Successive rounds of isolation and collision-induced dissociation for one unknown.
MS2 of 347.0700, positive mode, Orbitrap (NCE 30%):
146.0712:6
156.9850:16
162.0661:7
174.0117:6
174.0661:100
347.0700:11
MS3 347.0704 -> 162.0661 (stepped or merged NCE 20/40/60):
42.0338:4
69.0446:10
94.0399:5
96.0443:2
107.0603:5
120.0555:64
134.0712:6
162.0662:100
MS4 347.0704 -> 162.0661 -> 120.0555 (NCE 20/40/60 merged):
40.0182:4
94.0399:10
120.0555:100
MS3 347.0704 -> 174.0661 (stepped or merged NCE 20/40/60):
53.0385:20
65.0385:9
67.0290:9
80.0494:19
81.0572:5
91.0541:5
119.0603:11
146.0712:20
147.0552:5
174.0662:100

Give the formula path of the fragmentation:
C16H13ClFN4O2+ -(C8H5ClFNO)-> C8H8N3O+ -(C2H2O)-> C6H6N3+
C16H13ClFN4O2+ -(C7H5ClFNO)-> C9H8N3O+
Question: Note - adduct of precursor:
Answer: [M+H]+
Question: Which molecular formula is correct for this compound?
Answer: C16H12ClFN4O2
Question: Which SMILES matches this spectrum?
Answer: c12cc[nH]n1c(=O)c1c(n2)CCN(C(=O)c2cc(F)ccc2Cl)C1
Question: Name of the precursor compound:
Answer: 7-(2-chloro-5-fluorobenzoyl)-5,6,7,8-tetrahydropyrazolo[1,5-a]pyrido[4,3-d]pyrimidin-9(1H)-one
